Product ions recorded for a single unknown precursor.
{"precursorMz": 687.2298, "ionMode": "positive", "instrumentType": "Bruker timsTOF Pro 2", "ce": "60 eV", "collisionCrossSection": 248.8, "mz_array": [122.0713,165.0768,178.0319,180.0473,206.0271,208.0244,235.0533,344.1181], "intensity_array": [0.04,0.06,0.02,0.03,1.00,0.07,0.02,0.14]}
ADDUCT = [2M+H]+
FORMULA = C16H17N5O2S
GROUPS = amide, furan, thiazole
SMILES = Cc1ccc(-c2nc(C)c(C(=O)NCc3nnc4n3CCC4)s2)o1
